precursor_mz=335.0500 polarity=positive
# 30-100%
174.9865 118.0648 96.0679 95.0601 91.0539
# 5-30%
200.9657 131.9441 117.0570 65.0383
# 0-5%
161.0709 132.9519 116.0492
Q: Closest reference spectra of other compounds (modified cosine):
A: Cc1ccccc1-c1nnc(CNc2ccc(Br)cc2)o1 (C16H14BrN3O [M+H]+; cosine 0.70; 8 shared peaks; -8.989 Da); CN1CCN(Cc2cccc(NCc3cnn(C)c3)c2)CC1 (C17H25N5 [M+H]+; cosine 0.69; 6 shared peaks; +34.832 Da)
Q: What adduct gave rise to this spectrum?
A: [M+H]+
Q: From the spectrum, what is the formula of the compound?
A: C14H15BrN4O
Q: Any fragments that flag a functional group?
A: 91.0539 = benzyl/tropylium
Q: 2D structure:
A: Cc1ccccc1C=NNC(=O)c1c(Br)c(C)nn1C
Q: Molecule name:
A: 4-bromo-1,3-dimethyl-N'-(2-methylbenzylidene)-1H-pyrazole-5-carbohydrazide
Q: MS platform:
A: Orbitrap ID-X
Q: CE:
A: NCE 60%
